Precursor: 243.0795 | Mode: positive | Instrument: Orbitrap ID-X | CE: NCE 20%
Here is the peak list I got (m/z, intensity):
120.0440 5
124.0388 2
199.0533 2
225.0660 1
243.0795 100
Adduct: [M+H]+
Possible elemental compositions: C8H16F2N2S2 (-0.3 ppm), C10H14N2O3S (-1.2 ppm), C5H15ClN6OS (+2.3 ppm), C11H7FN6 (+2.5 ppm), C7H12F2N2O5 (+3.3 ppm); 11 CHNOPSFCl formulas within 5 ppm
Chemical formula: C10H14N2O3S
Enter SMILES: Cc1nc(N2CCOCC2)sc1CC(=O)O
